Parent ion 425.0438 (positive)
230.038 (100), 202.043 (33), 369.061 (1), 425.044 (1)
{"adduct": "[M+H]+", "formula": "C18H12ClF3N4OS", "groups": "amide, thioether, benzene ring, pyridine, trifluoromethyl, aryl chloride", "smiles": "c1(Cl)ccc(C(F)(F)F)cc1NC(=O)CSc1ccc(-c2ccccn2)nn1", "instrument": "Orbitrap ID-X", "collision_energy": "30% (normalized)"}
